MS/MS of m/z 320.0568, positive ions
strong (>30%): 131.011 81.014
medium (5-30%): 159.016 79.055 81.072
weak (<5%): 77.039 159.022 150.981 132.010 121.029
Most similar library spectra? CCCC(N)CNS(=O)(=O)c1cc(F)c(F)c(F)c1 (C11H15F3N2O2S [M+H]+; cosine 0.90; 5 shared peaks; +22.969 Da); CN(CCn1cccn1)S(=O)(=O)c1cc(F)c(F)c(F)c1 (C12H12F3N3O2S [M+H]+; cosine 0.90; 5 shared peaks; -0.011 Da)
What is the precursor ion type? [M+H-H2O]+
Possible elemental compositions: C13H14F3NO4S (+1.6 ppm), C14H7F4N5O (+4.2 ppm), C13H12ClN5O4 (+6.8 ppm), C10H14F2N5O2PS (+8.0 ppm); 94 CHNOPSFCl formulas within 10 ppm
Which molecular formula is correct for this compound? C13H14F3NO4S
Write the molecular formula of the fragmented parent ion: C13H13F3NO3S+
Formula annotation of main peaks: 150.981 C5H2F3S+, 131.011 C6H2F3+, 81.072 C6H9+, 79.055 C6H7+, 77.039 C6H5+
Mass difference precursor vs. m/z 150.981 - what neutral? C8H11NO3
Resolved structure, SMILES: O=C(O)C1CCC(NS(=O)(=O)c2cc(F)c(F)c(F)c2)CC1
Title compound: 4-(3,4,5-trifluorobenzenesulfonamido)cyclohexane-1-carboxylic acid
Instrument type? Bruker timsTOF Pro 2
Energy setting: 60 eV
CCS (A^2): 165.2
